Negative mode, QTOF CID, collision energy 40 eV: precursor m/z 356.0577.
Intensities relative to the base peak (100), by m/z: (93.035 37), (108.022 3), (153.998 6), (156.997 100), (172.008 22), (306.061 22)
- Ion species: [M-H]-
- State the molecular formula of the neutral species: C16H14F3NO3S
- Key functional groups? sulfonamide, benzene ring, aryl fluoride
- Putative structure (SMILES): O=S(=O)(NC1CCc2cc(F)ccc21)c1ccccc1OC(F)F
